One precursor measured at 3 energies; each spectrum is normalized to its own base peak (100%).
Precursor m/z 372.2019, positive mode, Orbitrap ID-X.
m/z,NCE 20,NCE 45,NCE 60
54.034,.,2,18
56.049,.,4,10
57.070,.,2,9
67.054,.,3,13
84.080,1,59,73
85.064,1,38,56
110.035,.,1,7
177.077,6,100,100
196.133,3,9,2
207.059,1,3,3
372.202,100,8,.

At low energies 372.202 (C19H26N5O3+) dominates the spectrum; 177.077 (C8H9N4O+) does so at high energies.
1. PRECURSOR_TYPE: [M+H]+
2. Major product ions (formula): 177.077 C8H9N4O+, 85.064 C5H9O+, 84.080 C5H10N+, 67.054 C5H7+, 54.034 C3H4N+
3. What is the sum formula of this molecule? C19H25N5O3
4. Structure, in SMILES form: O=C(C1CCCCO1)N1CCC(COc2ccc3nnc(C4CC4)n3n2)C1
